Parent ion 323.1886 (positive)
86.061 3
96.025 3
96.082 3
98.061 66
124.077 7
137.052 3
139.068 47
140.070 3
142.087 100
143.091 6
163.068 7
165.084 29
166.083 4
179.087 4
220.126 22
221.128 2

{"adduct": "[M+H]+", "candidate_formulas": "C16H23FN4O2 (+2.5 ppm), C14H28FN2O3P (-2.6 ppm), C16H26N4OS (-4.4 ppm), C16H32ClO2P (-4.7 ppm), C17H32Cl2O (-5.3 ppm); 24 CHNOPSFCl formulas within 10 ppm", "formula": "C16H23FN4O2", "rdbe": "7", "smiles": "O=C1CCCN1CC(O)CN1CCN(c2ccc(F)cn2)CC1", "instrument": "Bruker timsTOF Pro 2", "collision_energy": "40 eV", "ccs": "175.3"}
